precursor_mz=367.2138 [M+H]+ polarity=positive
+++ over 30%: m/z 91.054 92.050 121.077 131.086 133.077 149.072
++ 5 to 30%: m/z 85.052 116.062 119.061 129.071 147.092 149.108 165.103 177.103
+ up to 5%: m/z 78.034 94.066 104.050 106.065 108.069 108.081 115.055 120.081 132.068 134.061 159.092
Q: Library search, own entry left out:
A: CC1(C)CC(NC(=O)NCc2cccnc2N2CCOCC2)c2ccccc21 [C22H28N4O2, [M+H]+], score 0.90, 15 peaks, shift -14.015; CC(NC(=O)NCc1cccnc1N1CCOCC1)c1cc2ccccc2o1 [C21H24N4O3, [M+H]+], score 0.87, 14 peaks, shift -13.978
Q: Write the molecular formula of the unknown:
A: C21H26N4O2
Q: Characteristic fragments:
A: 91.054 = benzyl/tropylium
Q: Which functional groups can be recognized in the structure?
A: urea, benzene ring, pyridine, morpholine
Q: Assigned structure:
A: O=C(NCc1cccnc1N1CCOCC1)NC1CCCc2ccccc21
Q: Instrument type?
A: Bruker timsTOF Pro 2
Q: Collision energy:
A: 60 eV
Q: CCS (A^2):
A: 193.4
